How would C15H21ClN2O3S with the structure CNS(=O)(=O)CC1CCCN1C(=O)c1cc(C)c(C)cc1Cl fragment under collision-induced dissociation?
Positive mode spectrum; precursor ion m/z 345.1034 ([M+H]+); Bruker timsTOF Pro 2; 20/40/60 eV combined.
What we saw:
**big peaks (>30%)** 167.026 [C9H8ClO+] 314.062 [C14H17ClNO3S+]
**mid-size peaks (5-30%)** 139.031 [C8H8Cl+] 103.054 [C8H7+] 77.038 [C6H5+]
**small peaks (<5%)** 250.099 [C14H17ClNO+] 345.103 [C15H22ClN2O3S+]
